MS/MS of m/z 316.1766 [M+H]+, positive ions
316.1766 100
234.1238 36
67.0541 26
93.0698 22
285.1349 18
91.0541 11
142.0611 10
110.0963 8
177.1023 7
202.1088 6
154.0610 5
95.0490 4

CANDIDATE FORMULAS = C16H21N5O2 (-0.6 ppm), C11H22ClN9 (+2.1 ppm), C11H24F3N5S (-3.6 ppm), C10H27Cl2N7 (-3.7 ppm), C13H22FN5O3 (-4.3 ppm); 12 CHNOPSFCl formulas within 5 ppm
FORMULA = C16H21N5O2
PRECURSOR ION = C16H22N5O2+
GROUPS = piperidine, pyrrolidine, pyrazole, pyrimidine
SMILES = Cc1cnn(C2CC3CCC(C2)N3c2cc(=O)n(C)c(=O)[nH]2)c1
INSTRUMENT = Orbitrap ID-X
COLLISION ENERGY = NCE 20/45/60 merged
